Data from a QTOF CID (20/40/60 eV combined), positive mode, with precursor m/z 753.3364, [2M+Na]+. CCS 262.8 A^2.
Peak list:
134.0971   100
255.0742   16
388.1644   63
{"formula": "C21H23N3O3", "groups": "ester; methoxy; benzene ring; pyridine; imidazole", "smiles": "COc1cccc(-c2nc(C(=O)OCCCc3cccc(C)n3)c(C)[nH]2)c1"}
